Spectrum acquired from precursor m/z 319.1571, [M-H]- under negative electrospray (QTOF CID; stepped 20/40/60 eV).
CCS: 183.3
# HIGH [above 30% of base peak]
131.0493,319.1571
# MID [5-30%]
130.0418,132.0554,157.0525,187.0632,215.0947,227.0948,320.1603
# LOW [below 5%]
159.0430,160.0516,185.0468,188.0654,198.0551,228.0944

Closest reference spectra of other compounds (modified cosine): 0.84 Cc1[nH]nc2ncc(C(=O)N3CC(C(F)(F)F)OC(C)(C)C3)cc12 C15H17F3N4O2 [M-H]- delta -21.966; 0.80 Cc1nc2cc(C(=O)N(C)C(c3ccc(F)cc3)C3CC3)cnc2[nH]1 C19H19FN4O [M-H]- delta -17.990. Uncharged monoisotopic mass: 320.1637. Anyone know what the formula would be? C19H20N4O. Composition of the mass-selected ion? C19H19N4O-. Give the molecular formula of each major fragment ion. 227.0948 C12H11N4O-; 215.0947 C11H11N4O-; 187.0632 C9H7N4O-; 185.0468 C9H5N4O-; 157.0525 C8H5N4-; 131.0493 C9H7O-; 130.0418 C7H4N3-. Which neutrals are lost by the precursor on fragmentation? C7H8 (toluene) to 227.0948. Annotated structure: C=CCN(CCc1ccccc1)C(=O)c1cnc2[nH]c(C)nc2c1.
